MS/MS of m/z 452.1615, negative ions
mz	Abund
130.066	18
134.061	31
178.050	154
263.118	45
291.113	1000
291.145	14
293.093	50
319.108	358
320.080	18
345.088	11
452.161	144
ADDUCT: [M-H]-
CANDIDATE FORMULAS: C27H23N3O4 (-0.2 ppm), C16H25F6N3O5 (-2.3 ppm), C18H29ClF5NO4 (-3.9 ppm), C17H29F6N3S2 (-4.3 ppm), C25H28FN3S2 (-4.6 ppm); 114 CHNOPSFCl formulas within 5 ppm
FORMULA: C27H23N3O4
PRECURSOR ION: C27H22N3O4-
FRAGMENTS: 319.108 C19H15N2O3-, 293.093 C17H13N2O3-, 291.113 C18H15N2O2-, 263.118 C17H15N2O-, 134.061 C8H8NO-
SMILES: Cc1ccccc1NC(=O)C1CCc2ccccc2N1C(=O)c1ccc2c(c1)C(=O)N(C)C2=O
INSTRUMENT: Orbitrap ID-X
COLLISION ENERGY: NCE 20
